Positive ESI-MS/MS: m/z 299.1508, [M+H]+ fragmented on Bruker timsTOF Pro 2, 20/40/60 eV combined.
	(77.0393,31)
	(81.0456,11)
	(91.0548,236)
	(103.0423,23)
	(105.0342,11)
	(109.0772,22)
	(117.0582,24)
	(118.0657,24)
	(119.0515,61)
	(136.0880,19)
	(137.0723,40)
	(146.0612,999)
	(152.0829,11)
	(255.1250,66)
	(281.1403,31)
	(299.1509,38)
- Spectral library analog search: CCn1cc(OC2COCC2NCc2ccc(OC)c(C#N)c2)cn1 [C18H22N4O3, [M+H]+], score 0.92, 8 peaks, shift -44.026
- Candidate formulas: C16H18N4O2 (+1.8 ppm), C8H22N6O4S (+4.0 ppm), C11H18F4N4O (+6.2 ppm), C13H28ClO3P (-9.8 ppm); 28 CHNOPSFCl formulas within 10 ppm
- Suggest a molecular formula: C16H18N4O2
- Which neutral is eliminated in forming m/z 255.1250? C2H4O
- IHD? 10
- SMILES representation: COc1ccc(CNC2CCOC2c2ccn[nH]2)cc1C#N
